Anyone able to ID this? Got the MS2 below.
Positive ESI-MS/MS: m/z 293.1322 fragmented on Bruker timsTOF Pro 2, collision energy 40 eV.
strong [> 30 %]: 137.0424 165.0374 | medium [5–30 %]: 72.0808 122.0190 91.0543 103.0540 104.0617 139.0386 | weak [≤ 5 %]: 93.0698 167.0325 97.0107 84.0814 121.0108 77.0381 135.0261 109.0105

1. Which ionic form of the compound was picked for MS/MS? [M+H]+
2. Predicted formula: C15H20N2O2S
3. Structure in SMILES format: CSc1ccc(C)c(C(=O)NCC(=O)N2CCCC2)c1
